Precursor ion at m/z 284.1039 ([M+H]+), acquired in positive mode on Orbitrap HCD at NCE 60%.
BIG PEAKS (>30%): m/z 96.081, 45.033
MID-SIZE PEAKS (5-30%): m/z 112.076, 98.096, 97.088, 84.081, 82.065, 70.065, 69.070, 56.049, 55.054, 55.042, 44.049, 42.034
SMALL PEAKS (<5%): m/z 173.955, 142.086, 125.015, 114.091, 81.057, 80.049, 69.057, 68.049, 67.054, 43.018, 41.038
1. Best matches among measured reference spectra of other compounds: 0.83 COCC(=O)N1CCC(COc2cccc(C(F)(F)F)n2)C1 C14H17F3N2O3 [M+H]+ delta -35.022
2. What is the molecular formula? C14H18ClNO3
3. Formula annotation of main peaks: 96.081 C6H10N+; 45.033 C2H5O+; 44.049 C2H6N+
4. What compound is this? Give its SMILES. C1CC(Oc2ccccc2Cl)CCN1C(=O)COC
